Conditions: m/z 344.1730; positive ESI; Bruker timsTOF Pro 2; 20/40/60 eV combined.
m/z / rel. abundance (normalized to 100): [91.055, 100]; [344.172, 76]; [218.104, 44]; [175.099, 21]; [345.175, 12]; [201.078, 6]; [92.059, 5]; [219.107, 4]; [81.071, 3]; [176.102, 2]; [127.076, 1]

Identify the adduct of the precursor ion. [M+H]+. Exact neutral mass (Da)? 343.1644. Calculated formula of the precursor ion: C17H22N5O3+. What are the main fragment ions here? 218.104 C10H12N5O+; 175.099 C9H11N4+; 91.055 C7H7+. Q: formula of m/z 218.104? C10H12N5O+. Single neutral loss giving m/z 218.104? C7H10O2. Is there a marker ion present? 91.055 = benzyl/tropylium. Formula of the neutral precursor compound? C17H21N5O3. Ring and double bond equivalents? 10. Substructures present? carboxylic acid; urea; benzene ring. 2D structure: O=C(O)C1CCC(NC(=O)Nc2ncn(Cc3ccccc3)n2)CC1.
